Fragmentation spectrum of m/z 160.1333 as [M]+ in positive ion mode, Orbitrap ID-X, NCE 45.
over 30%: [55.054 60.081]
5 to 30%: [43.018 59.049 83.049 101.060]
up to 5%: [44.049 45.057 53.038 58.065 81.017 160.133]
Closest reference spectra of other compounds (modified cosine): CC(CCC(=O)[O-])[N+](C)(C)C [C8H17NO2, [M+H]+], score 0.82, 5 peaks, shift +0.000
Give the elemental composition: C8H18NO2+
Assign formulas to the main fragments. 101.060 C5H9O2+; 83.049 C5H7O+; 60.081 C3H10N+; 59.049 C3H7O+; 55.054 C4H7+
Output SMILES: C[N+](C)(C)CCCCC(=O)O
Assigned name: delta-Valerobetaine
